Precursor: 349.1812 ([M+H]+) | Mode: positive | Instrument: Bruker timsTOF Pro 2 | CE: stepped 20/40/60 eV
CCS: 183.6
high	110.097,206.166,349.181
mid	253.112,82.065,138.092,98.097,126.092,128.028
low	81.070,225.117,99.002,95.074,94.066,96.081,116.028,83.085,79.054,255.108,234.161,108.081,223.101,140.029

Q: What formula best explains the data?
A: C16H24N6OS
Q: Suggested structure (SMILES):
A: N1(CC(=O)Nc2nnc(C)s2)CCCCC1Cn1nc(C)cc1C
